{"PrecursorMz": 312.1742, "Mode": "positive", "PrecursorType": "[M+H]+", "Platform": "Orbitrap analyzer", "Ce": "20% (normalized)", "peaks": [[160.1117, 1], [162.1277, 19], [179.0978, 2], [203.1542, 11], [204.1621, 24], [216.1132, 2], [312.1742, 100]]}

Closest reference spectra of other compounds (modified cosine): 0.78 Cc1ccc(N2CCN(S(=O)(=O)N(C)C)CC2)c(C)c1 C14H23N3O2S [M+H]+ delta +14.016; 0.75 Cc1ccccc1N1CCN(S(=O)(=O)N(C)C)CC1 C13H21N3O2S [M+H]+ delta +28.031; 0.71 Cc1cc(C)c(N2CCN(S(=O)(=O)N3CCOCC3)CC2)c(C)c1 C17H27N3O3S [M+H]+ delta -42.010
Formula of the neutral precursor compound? C15H25N3O2S
Assign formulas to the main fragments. 204.1621 C13H20N2+, 203.1542 C13H19N2+, 162.1277 C11H16N+
Annotated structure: Cc1cc(C)c(N2CCN(S(=O)(=O)N(C)C)CC2)c(C)c1
